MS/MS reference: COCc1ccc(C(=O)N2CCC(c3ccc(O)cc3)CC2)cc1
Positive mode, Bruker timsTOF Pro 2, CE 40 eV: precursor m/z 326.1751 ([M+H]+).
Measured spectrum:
mz: 89.040,107.050,121.066,146.061,149.061,161.097,176.072,326.175
int: 23,7,5,3,100,3,3,3
ion: C7H5+,C7H7O+,C8H9O+,C9H8NO+,C9H9O2+,C11H13O+,C10H10NO2+,C20H24NO3+
